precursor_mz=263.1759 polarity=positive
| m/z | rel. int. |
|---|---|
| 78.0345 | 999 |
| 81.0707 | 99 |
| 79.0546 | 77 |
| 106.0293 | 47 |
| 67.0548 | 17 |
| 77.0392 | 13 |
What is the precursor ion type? [M+H]+. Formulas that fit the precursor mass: C15H22N2O2 (+1.9 ppm), C13H27O3P (-4.4 ppm), C14H27ClO2 (-5.1 ppm), C8H19FN8O (+7.8 ppm); 7 CHNOPSFCl formulas within 10 ppm. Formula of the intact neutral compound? C15H22N2O2. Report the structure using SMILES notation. CC(CO)(NC(=O)c1ccccn1)C1CCCCC1. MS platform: Bruker timsTOF Pro 2. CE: 60 eV. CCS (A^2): 161.6.
